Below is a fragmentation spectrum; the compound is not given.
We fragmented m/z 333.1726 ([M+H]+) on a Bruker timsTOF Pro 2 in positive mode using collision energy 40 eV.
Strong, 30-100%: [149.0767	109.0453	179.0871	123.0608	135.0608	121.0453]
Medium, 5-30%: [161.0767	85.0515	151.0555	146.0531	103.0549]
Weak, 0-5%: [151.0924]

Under [M+H]+, neutral M equals 333.1726 - 1.0073 = 332.1653 Da.
Accurate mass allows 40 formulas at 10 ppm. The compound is C17H21FN4O2 (+1.4 ppm, 9 rings plus double bonds).
Main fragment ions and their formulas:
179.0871 C11H12FO+, loss of C6H10N4O
161.0767 C11H10F+, loss of C6H12N4O2
149.0767 C10H10F+, loss of C7H12N4O2
135.0608 C9H8F+, loss of C8H14N4O2
123.0608 C8H8F+, loss of C9H14N4O2
121.0453 C8H6F+, loss of C9H16N4O2
109.0453 C7H6F+, loss of C10H16N4O2; fluorobenzyl
Matched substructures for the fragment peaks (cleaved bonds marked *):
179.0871 *C1(c2ccc(F)cc2)CCOCC1
The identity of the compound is c1cc(C2(C(=O)Nc3ncnn3C(C)C)CCOCC2)ccc1F, formula C17H21FN4O2.
